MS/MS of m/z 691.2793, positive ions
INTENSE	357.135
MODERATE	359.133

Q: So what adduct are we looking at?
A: [2M+Na]+
Q: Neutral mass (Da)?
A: 334.1448
Q: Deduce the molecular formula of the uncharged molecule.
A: C18H23ClN2O2
Q: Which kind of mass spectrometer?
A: Bruker timsTOF Pro 2
Q: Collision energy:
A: 60 eV
Q: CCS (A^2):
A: 258.4
